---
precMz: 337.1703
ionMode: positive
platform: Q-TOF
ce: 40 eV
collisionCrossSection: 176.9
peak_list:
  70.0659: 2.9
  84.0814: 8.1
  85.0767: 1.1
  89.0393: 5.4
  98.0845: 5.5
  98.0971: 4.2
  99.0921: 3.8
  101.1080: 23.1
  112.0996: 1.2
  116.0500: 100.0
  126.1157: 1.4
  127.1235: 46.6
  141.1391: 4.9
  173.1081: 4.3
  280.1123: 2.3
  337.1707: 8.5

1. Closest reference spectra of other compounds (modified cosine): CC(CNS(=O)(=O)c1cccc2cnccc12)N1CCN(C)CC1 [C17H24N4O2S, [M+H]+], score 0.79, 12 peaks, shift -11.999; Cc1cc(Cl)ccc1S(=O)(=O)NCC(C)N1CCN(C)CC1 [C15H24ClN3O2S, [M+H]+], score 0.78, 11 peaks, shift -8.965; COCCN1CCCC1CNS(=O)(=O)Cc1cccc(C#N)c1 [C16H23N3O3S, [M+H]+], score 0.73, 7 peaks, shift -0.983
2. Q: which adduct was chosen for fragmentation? [M+H]+
3. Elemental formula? C16H24N4O2S
4. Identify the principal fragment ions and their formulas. 127.1235 C7H15N2+, 116.0500 C8H6N+, 101.1080 C5H13N2+, 98.0845 C5H10N2+, 84.0814 C5H10N+
5. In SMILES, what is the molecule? C1CN(C)CCN1C(C)CNS(=O)(=O)Cc1cccc(C#N)c1
